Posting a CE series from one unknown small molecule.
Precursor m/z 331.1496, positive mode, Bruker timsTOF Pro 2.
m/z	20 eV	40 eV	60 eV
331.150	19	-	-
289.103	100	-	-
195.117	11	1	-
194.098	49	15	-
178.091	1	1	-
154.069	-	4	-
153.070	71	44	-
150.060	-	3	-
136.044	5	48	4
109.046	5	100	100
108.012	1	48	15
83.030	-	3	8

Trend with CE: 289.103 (C12H18FN2O3S+) dominant early, 109.046 (C7H6F+) dominant late.
Which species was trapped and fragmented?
[M+H]+
What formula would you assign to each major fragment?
289.103 C12H18FN2O3S+; 194.098 C11H13FNO+; 136.044 C4H10NO2S+; 109.046 C7H6F+; 108.012 C2H6NO2S+
Which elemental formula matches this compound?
C15H23FN2O3S
Resolved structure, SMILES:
O=S(C)(=O)N(CCCNC(=O)Cc1ccc(F)cc1)C(C)C
